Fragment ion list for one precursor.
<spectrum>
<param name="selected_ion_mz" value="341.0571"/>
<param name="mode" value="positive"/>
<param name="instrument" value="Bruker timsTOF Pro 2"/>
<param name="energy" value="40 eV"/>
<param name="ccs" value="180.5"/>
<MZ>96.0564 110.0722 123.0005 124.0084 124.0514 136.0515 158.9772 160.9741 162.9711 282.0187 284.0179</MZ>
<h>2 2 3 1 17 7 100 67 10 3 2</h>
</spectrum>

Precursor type [M+H]+; M(neutral) = 341.0571 - 1.0073 = 340.0498 Da.
10 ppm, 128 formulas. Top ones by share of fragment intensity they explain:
C9H11ClF2N6O4 0.0 ppm, 99%
C11H17ClN2O6S +0.7 ppm, 99%
C14H14Cl2N4O2 +1.3 ppm, 99%
Parsimony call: C14H14Cl2N4O2 (+1.3 ppm, RDBE 9) beats C9H11ClF2N6O4, which covers the fragments equally but needs more heteroatom kinds.
Subformula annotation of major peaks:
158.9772 C7H5Cl2+, loss of C7H10N4O2
136.0515 C6H6N3O+, loss of C8H9Cl2NO
124.0514 C5H6N3O+, loss of C9H9Cl2NO
123.0005 C7H4Cl+, loss of C7H11ClN4O2
Possible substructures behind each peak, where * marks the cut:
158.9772 *Cc1ccc(Cl)cc1Cl
124.0514 *C(=O)Nc1ccn(C)n1
Spectrum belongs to N'-[(2,4-dichlorophenyl)methyl]-N'-methyl-N-(1-methyl-1H-pyrazol-3-yl)ethanediamide (C14H14Cl2N4O2); structure given as CN(Cc1ccc(Cl)cc1Cl)C(=O)C(=O)Nc1ccn(C)n1.
